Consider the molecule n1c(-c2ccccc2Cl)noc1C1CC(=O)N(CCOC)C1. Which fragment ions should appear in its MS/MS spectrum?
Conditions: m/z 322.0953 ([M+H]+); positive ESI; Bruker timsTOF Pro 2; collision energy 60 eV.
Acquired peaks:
Peak m/z | I(rel) [%] | assignment
--- | --- | ---
80.050 | 3 | C5H6N+
82.066 | 100 | C5H8N+
88.077 | 4 | C4H10NO+
95.014 | 4 | C5H3O2+
110.061 | 100 | C6H8NO+
111.000 | 17 | C6H4Cl+
151.007 | 5 | C7H4ClN2+
156.069 | 3 | 
165.022 | 8 | C8H6ClN2+
179.001 | 6 | C8H4ClN2O+
